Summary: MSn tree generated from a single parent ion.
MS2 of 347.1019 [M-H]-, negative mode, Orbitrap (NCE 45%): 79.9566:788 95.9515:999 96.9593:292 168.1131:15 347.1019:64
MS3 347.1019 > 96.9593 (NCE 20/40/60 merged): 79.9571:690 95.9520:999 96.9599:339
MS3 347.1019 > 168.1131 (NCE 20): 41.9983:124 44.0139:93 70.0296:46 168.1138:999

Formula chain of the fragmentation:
C12H19N4O6S- -(C12H18N4O2)-> HO4S-
C12H19N4O6S- -(C4H5NO5S)-> C8H14N3O-
{"formula": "C12H20N4O6S", "smiles": "O=C(NC1CCNCC1)C1CCC2CN1C(=O)N2OS(=O)(=O)O", "name": "Relebactam"}
